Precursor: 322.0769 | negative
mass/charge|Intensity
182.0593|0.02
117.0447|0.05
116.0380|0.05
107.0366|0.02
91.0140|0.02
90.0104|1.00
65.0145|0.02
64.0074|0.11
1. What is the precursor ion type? [M-H]-
2. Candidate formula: C16H13N5OS
3. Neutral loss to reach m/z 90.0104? C12H12N2OS
4. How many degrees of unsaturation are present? 13
5. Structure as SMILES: N#Cc1cnn(-c2ccc(C(=O)NCc3ccsc3)cc2)c1N
6. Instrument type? Bruker timsTOF Pro 2
7. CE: 60 eV
8. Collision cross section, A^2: 182.4
